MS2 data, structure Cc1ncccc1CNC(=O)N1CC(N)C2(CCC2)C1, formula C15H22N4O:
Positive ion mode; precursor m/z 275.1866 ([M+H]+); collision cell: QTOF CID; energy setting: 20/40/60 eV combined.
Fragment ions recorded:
# HIGH, >30%
106.066, 149.072, 275.188
# MID, 5-30%
77.039, 78.034, 79.055, 81.070, 85.040, 91.055, 93.071, 110.097, 123.092, 127.123, 153.103
# LOW, <5%
94.066, 136.077
CCS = 171.5
